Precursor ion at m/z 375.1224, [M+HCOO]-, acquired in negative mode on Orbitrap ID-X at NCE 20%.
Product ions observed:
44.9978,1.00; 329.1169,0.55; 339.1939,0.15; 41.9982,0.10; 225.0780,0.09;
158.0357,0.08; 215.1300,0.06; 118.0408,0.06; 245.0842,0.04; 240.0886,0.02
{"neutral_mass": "330.1241", "candidate_formulas": "C15H15FN6O2 (+0.4 ppm), C15H23O6P (+2.9 ppm), C14H25ClF2O2S (+3.1 ppm); 31 CHNOPSFCl formulas within 5 ppm", "formula": "C15H15FN6O2", "precursor_ion": "C16H16FN6O4-", "fragments": "329.1169 C15H14FN6O2-, 225.0780 C12H9N4O-, 41.9982 CNO-", "groups": "amide, benzene ring, pyrrolidine", "smiles": "Cc1noc(C2CC(F)CN2C(=O)Cn2nnc3ccccc32)n1"}
